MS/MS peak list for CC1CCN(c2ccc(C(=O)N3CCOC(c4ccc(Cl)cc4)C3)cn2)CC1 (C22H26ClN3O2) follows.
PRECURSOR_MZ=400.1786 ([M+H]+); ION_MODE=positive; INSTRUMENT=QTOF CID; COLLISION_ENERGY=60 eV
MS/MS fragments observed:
peakList <- data.frame(x = c(400.1801, 398.1638, 370.1327, 356.1172, 330.1013, 224.0490, 205.1348, 203.1188, 176.1311, 175.1242, 175.0876, 161.0723, 147.0565, 135.0564, 133.0404, 123.0559, 121.0406, 106.0294, 82.0293, 78.0344),
  h = c(13, 14, 32, 31, 52, 17, 51, 8, 9, 17, 10, 23, 8, 100, 13, 11, 13, 29, 9, 13))
